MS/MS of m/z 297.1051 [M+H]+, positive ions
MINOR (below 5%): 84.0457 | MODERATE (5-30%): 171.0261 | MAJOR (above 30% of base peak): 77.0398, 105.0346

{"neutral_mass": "296.0972", "candidate_formulas": "C9H12N8O4 (-1.1 ppm), C14H14F2N2O3 (+1.9 ppm), C9H18ClFN6S (-2.7 ppm), C12H14ClFN6 (+8.7 ppm); 41 CHNOPSFCl formulas within 10 ppm", "formula": "C14H14F2N2O3", "fragments": "171.0261 C8H5F2O2+", "smiles": "N#CCC1(O)CCN(Cc2cccc3c2OC(F)(F)O3)C1", "instrument": "Bruker timsTOF Pro 2", "collision_energy": "60 eV", "ccs": "163.9"}
